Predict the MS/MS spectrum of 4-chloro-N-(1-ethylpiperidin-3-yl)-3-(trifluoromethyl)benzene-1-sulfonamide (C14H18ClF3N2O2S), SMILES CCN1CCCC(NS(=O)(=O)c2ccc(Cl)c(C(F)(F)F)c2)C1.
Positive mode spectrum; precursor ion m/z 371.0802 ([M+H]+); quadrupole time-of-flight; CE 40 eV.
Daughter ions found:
BEGIN PEAKS
Masse 82.0652 Int. 0.05
Masse 84.0807 Int. 0.39
Masse 96.0808 Int. 0.04
Masse 98.0964 Int. 0.09
Masse 110.0964 Int. 0.05
Masse 112.1123 Int. 1.00
Masse 178.9871 Int. 0.05
Masse 206.9934 Int. 0.03
Masse 242.9491 Int. 0.05
Masse 371.0791 Int. 0.15
END PEAKS
Collision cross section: 183.9
